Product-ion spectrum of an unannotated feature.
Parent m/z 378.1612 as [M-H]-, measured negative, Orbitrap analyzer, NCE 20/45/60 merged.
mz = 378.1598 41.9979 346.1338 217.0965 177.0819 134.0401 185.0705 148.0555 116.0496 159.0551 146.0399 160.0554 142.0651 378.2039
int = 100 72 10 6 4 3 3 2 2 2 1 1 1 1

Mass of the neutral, [M-H]- basis: 378.1612 + 1.0073 = 379.1685 Da
5 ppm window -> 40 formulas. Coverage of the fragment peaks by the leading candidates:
C22H22FN3O2 -3.0 ppm, 100%
C13H24F2N7O2P -3.3 ppm, 97%
C14H24ClF2N7O -3.7 ppm, 92%
Candidate C22H22FN3O2 preferred (-3.0 ppm, RDBE 13); candidates such as C13H24F2N7O2P achieve the same coverage only with more heteroatom kinds.
Product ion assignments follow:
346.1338 C21H17FN3O-, loss of methanol (CH4O)
217.0965 C12H13N2O2-, loss of C10H8FN
177.0819 C10H10FN2-, loss of C12H11NO2
134.0401 C8H5FN-, loss of C14H16N2O2
41.9979 CNO-, loss of C21H21FN2O; cyanate
Fragment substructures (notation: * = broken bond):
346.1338 *CCn1cc(C(=O)NCCc2c[nH]c3ccc(F)cc23)c2ccccc21
217.0965 *NC(=O)c1cn(CCOC)c2ccccc12
177.0819 *NCCc1c[nH]c2ccc(F)cc12
134.0401 *c1c[nH]c2ccc(F)cc12
Which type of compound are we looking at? Organoheterocyclic compounds > Indoles and derivatives > Indolecarboxylic acids and derivatives
Everything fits COCCn1cc(C(=O)NCCc2c[nH]c3ccc(F)cc23)c2ccccc21, a C22H22FN3O2 molecule.
